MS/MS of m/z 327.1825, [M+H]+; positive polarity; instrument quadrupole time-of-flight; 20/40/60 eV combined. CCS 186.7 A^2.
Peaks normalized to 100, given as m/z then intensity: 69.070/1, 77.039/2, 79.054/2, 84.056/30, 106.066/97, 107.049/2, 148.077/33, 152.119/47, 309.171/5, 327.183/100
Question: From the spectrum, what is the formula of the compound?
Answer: C18H22N4O2
Question: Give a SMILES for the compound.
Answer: CC(=O)Nc1ccc(CC(=O)Nc2cc(C3CCCC3)[nH]n2)cc1
